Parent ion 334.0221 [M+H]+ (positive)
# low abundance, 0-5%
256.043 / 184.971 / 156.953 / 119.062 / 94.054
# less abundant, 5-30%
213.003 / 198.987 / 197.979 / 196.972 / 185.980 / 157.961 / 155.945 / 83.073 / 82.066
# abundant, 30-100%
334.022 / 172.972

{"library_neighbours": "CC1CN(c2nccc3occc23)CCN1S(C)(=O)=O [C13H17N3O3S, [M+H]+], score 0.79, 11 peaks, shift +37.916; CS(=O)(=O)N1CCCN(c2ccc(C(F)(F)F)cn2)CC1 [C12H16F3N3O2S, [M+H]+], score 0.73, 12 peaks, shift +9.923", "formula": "C11H16BrN3O2S", "precursor_ion": "C11H17BrN3O2S+", "smiles": "CC1CN(c2ncccc2Br)CCN1S(C)(=O)=O", "instrument": "Bruker timsTOF Pro 2", "collision_energy": "20/40/60 eV combined", "ccs": "156.1"}
